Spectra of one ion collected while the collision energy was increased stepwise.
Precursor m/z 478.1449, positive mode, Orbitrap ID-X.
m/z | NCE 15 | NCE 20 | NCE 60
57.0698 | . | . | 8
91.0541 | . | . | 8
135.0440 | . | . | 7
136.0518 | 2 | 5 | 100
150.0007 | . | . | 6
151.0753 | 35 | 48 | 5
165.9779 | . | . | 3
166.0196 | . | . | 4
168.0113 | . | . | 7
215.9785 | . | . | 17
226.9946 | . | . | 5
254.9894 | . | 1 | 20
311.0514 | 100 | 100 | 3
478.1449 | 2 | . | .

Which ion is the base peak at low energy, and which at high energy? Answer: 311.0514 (C13H15N2O3S2+) and 136.0518 (C8H8O2+), respectively.
Precursor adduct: [M+H]+. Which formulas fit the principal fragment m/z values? 311.0514 C13H15N2O3S2+, 254.9894 C9H7N2O3S2+, 215.9785 C7H6NO3S2+, 151.0753 C9H11O2+, 136.0518 C8H8O2+. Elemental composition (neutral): C22H27N3O5S2. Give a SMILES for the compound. CCCCN1C(SCC(=O)NCc2cccc(OC)c2OC)=NS(=O)(=O)c2ccccc21.
